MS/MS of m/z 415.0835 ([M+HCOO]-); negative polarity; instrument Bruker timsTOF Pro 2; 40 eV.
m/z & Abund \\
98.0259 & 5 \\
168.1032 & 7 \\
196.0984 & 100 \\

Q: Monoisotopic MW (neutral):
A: 370.0851
Q: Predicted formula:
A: C17H20Cl2N2O3
Q: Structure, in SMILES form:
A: CC(NC(=O)C1CC(=O)N(c2cc(Cl)cc(Cl)c2)C1)C1CCCO1
